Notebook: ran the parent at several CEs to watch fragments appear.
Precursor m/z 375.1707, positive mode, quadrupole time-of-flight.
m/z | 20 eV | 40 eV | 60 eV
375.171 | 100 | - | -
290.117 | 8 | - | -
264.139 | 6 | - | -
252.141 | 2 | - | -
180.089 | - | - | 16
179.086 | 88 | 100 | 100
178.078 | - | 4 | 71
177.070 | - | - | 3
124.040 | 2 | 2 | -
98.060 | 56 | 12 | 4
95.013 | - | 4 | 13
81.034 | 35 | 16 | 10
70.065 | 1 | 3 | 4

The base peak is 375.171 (C23H23N2O3+) when the collision energy is low and 179.086 (C14H11+) when it is high.
By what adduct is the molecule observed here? [M+H]+
Formula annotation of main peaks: 179.086 C14H11+, 178.078 C14H10+, 98.060 C5H8NO+, 95.013 C5H3O2+, 81.034 C5H5O+
Write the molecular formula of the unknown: C23H22N2O3
Annotated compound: N-({4'-[(2-oxopyrrolidin-1-yl)methyl]-[1,1'-biphenyl]-2-yl}methyl)furan-3-carboxamide
Give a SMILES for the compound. O=C(NCc1ccccc1-c1ccc(CN2CCCC2=O)cc1)c1ccoc1
